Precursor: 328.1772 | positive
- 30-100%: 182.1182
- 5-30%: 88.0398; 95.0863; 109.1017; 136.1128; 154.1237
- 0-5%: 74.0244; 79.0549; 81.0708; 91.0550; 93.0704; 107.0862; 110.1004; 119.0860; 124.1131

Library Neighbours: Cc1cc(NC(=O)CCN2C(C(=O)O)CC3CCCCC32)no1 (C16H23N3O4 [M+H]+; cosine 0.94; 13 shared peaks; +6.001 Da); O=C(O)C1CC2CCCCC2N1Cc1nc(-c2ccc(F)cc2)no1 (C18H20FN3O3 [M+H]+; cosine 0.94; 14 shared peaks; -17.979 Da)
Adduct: [M+H]+
Neutral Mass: 327.1695
Formula: C17H21N5O2
Name: 1-[(1-phenyl-1H-1,2,3,4-tetrazol-5-yl)methyl]-octahydro-1H-indole-2-carboxylic acid
Smiles: O=C(O)C1CC2CCCCC2N1Cc1nnnn1-c1ccccc1
Instrument: Bruker timsTOF Pro 2
Collision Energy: 40 eV
Ccs: 175.2
